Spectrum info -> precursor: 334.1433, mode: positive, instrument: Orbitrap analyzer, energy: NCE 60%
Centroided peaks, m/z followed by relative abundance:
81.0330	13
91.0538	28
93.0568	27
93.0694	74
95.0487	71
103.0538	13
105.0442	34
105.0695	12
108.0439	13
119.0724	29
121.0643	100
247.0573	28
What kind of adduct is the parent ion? [M+H]+
Neutral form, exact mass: 333.1365
Major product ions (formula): 121.0643 C8H9O+; 119.0724 C8H9N+; 95.0487 C6H7O+; 93.0694 C7H9+; 91.0538 C7H7+
Candidate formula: C21H19NO3
Substructure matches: amide, benzene ring
Structure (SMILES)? CC(Oc1ccccc1)C(=O)Nc1ccccc1Oc1ccccc1
